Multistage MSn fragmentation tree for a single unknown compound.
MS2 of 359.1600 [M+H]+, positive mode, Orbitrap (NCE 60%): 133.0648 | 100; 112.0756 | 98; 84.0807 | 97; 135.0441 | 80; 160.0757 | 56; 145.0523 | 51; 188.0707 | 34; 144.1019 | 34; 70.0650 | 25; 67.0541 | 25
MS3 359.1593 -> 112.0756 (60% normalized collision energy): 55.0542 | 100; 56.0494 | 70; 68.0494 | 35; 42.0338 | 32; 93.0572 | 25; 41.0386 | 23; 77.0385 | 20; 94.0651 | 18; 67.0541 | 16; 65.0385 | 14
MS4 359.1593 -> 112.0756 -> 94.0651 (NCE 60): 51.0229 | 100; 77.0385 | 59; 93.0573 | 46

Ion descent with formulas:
C19H23N2O5+ -(C13H13NO4)-> C6H10NO+ -(H2O)-> C6H8N+
So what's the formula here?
C19H22N2O5
Identify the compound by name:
Methyl 1-(2-(5-(4-methoxyphenyl)isoxazol-3-yl)acetyl)piperidine-4-carboxylate
2D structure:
o1nc(CC(=O)N2CCC(C(=O)OC)CC2)cc1-c1ccc(OC)cc1
